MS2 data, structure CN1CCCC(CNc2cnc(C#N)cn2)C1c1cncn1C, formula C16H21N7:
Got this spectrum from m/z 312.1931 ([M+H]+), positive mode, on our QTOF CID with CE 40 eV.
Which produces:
strong (>30%): 83.061 110.097
medium (5-30%): 94.066 95.061 123.093 133.052 135.092 147.092 149.108 161.108 162.115
weak (<5%): 98.097
